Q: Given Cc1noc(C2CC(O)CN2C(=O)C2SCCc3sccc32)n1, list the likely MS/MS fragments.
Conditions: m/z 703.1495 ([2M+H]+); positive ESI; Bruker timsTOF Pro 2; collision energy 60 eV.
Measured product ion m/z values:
strong (>30%): 154.9992
medium (5-30%): 86.0600 111.0227 156.9952 170.0933
weak (<5%): 121.0089
